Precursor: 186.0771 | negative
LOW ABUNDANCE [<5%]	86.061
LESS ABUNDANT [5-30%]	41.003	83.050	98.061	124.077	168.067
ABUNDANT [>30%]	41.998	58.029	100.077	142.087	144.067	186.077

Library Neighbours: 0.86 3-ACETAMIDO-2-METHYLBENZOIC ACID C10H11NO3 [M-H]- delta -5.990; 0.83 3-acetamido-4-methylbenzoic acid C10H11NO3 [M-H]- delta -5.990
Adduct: [M-H]-
Neutral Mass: 187.0845
Formula: C8H13NO4
Fragments: 144.067 C6H10NO3-; 142.087 C7H12NO2-; 100.077 C5H10NO-; 58.029 C2H4NO-; 41.998 CNO-
Class: Medium-chain keto acids and derivatives
Smiles: CC(=O)NC(C)C(=O)CCC(=O)O
Name: Alaremycin 2
Instrument: Orbitrap ID-X
Collision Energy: stepped or merged NCE 20/30/60
